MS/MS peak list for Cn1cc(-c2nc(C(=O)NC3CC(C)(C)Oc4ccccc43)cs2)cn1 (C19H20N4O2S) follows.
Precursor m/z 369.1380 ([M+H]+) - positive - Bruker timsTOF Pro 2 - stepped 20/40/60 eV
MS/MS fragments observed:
strong (>30%): 107.049 133.064 161.097 192.023 369.141
medium (5-30%): 91.056 103.049 105.047 105.071 106.074 107.990 119.050 120.055 144.058 164.031 165.030 175.110 209.049
weak (<5%): 134.104 146.072
CCS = 276.2
